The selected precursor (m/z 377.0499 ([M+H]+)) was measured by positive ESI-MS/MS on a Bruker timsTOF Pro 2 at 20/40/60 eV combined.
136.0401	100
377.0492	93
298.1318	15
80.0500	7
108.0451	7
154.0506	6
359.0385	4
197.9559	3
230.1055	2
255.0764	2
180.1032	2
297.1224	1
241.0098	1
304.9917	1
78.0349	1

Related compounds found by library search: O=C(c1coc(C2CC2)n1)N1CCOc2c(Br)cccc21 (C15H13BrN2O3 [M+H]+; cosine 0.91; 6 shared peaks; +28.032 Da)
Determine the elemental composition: C17H17BrN2O3
Losses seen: H2O (water) to 359.0385; Br (a bromine radical) to 298.1318
Total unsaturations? 10
Structure, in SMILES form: CC1(C)CN(C(=O)c2coc(C3CC3)n2)c2ccc(Br)cc2O1
